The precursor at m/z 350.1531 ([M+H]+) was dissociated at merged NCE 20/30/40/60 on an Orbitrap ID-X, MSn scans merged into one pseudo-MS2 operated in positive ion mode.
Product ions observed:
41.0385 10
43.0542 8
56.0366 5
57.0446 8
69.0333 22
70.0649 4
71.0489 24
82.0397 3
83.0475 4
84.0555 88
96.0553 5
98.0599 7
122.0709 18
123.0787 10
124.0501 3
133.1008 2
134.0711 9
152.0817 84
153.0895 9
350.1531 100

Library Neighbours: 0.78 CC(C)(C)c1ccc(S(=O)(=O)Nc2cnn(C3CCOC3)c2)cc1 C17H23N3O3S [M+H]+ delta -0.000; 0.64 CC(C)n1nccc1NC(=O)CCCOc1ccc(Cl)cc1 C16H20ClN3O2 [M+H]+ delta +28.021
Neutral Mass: 349.1460
Candidate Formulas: C17H23N3O3S (-0.5 ppm), C14H27ClF3NOS (+1.2 ppm), C10H17F6N7 (+2.5 ppm); 31 CHNOPSFCl formulas within 5 ppm
Formula: C17H23N3O3S
Precursor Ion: C17H24N3O3S+
Groups: sulfonamide; benzene ring; pyrazole
Smiles: Cc1cc(C)c(C)c(S(=O)(=O)Nc2cnn(C3CCOC3)c2)c1C
